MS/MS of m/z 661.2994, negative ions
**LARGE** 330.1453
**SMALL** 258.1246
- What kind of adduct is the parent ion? [2M-H]-
- Molecular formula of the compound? C17H21N3O4
- Formula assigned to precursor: C34H41N6O8-
- Assign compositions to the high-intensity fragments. 330.1453 C17H20N3O4-
- Calc. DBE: 9
- Annotation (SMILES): Cn1nc(C(=O)N(CCC(=O)O)CC2CCCO2)c2ccccc21
- Which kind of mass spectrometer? Bruker timsTOF Pro 2
- Which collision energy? 20 eV
- Collision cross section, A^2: 249.5
